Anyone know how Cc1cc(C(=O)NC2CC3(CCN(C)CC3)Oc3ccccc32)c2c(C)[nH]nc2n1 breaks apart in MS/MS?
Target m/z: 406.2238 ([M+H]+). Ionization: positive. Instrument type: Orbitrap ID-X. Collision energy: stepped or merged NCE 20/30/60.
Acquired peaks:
peak           Product m/z    Height (%)     ion
===========================================================
1              406.224        23             C23H28N5O2+
2              295.119        5              C16H15N4O2+
3              216.138        100            C14H18NO+
4              191.093        7              C9H11N4O+
5              174.066        8              C9H8N3O+
6              173.096        2              C12H13O+
7              146.071        12             C8H8N3+
8              145.065        6              C10H9O+
9              112.112        14             C7H14N+
10             109.089        2              C7H11N+
11             107.049        3              C7H7O+
12             70.065         12             C4H8N+
13             44.049         55             C2H6N+
14             42.034         2              C2H4N+
